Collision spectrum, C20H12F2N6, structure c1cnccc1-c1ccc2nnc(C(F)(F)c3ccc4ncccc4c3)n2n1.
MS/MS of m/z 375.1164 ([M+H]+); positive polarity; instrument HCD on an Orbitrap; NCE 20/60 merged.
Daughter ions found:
[78.0337] 4
[79.0415] 10
[89.0384] 5
[116.0494] 24
[129.0572] 9
[134.0600] 6
[142.0526] 27
[143.0604] 9
[156.0556] 4
[172.0558] 4
[178.0464] 13
[179.0541] 100
[185.0511] 2
[186.0589] 2
[197.0696] 2
[205.0573] 11
[375.1160] 83
